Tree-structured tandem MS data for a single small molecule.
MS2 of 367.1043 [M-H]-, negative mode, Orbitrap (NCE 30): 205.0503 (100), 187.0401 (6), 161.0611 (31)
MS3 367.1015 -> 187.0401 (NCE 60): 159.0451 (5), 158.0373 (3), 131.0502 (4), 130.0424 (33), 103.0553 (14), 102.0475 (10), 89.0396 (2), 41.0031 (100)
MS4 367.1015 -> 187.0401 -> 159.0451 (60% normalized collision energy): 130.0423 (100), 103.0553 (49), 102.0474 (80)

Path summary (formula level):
C17H19O9- -(C6H12O6)-> C11H7O3- -(CO)-> C10H7O2-
{"formula": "C17H20O9", "class": "Carbohydrates and carbohydrate conjugates", "name": "Cnidioside A", "smiles": "O=C(O)CCc1cc2ccoc2cc1OC1OC(CO)C(O)C(O)C1O"}
